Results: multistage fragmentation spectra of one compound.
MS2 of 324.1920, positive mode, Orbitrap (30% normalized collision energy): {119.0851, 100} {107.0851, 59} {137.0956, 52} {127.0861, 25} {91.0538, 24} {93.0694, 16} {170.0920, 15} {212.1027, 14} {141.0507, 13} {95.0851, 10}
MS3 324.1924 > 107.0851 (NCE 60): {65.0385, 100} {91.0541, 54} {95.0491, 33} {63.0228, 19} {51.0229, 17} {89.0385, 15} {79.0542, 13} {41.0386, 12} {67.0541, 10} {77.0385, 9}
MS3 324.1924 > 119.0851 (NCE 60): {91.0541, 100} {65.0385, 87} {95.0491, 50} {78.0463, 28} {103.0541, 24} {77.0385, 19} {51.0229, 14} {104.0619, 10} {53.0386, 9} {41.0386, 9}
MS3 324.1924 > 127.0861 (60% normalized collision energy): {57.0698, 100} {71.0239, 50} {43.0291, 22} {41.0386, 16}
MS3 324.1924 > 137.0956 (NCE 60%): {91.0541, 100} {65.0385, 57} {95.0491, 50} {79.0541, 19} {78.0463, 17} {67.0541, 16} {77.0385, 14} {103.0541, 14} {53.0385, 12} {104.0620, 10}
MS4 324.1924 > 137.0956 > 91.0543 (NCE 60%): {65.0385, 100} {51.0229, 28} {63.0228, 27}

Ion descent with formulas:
C16H26N3O4+ -(C8H15N3O4)-> C8H11+
C16H26N3O4+ -(C7H15N3O4)-> C9H11+
C16H26N3O4+ -(C10H15NO3)-> C6H11N2O+
C16H26N3O4+ -(C7H13N3O3)-> C9H13O+ -(C2H6O)-> C7H7+
- Ion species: [M+H]+
- Formula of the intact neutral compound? C16H25N3O4
- Elucidated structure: CC(C)(C)c1nnc(C(=O)NCC2CCC3(CCOCC3)O2)o1
